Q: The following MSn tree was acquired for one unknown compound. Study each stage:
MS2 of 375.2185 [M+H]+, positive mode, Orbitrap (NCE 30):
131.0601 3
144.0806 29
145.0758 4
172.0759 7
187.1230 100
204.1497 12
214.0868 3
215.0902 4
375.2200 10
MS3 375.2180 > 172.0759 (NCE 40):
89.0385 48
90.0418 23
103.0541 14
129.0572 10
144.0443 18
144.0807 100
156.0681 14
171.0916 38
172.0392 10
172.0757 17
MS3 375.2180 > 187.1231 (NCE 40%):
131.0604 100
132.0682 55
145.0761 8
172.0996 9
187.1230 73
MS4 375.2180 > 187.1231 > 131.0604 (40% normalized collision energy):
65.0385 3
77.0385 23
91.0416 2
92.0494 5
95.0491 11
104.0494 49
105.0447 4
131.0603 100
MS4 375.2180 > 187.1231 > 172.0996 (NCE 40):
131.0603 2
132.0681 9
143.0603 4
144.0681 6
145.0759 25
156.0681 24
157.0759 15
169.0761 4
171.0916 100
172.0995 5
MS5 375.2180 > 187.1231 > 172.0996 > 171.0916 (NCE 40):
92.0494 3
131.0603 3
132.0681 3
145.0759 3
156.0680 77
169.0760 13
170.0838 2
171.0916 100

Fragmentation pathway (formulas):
C23H27N4O+ -(C12H17N3)-> C11H10NO+
C23H27N4O+ -(C11H12N2O)-> C12H15N2+ -(C4H8)-> C8H7N2+
C23H27N4O+ -(C11H12N2O)-> C12H15N2+ -(CH3)-> C11H12N2+ -(H)-> C11H11N2+
- Give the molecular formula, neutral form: C23H26N4O
- Identify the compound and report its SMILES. CC(C)CC(NC(=O)Cc1cn(C)c2ccccc12)c1nc2ccccc2[nH]1
